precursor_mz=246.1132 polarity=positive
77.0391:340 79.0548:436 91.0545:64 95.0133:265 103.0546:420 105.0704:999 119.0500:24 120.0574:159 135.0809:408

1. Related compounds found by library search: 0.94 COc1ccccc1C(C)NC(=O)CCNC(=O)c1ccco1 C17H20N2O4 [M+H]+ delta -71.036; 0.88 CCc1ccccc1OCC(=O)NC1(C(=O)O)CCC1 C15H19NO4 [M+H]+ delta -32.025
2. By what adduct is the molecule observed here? [M+H]+
3. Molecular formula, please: C14H15NO3
4. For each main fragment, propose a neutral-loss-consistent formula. 135.0809 C9H11O+, 105.0704 C8H9+, 103.0546 C8H7+, 79.0548 C6H7+, 77.0391 C6H5+
5. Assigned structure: COc1ccccc1CCNC(=O)c1ccco1
6. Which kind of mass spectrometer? Bruker timsTOF Pro 2
7. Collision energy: 40 eV
8. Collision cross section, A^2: 152.1
